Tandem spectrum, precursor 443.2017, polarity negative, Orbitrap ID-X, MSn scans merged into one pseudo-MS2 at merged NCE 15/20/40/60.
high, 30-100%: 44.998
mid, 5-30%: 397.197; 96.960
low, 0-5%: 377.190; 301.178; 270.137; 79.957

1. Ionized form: [M+HCOO]-
2. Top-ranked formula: C18H25F3N6O
3. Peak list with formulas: 397.197 C18H24F3N6O-; 377.190 C18H23F2N6O-; 301.178 C15H21N6O-
4. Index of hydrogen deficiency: 8
5. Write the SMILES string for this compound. CCCN(CCC)C(=O)c1cc2n(n1)C(C(F)(F)F)CC(c1cnn(C)c1)N2
